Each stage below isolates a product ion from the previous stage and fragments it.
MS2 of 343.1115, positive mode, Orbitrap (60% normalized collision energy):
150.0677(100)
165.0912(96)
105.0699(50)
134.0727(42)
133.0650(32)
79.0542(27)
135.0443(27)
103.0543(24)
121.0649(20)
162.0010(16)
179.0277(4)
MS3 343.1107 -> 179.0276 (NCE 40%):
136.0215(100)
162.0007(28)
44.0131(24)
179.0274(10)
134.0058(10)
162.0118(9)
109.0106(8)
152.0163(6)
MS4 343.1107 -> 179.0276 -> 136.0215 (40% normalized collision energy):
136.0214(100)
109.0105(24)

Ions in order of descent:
C18H19N2O3S+ -(C10H12O2)-> C8H7N2OS+ -(CHNO)-> C7H6NS+
Selected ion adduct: [M+H]+
Give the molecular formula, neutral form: C18H18N2O3S
Top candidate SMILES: COc1ccc(C(C)NC(=O)c2ccc3ncsc3c2)cc1OC
What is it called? N-[1-(3,4-dimethoxyphenyl)ethyl]-1,3-benzothiazole-6-carboxamide
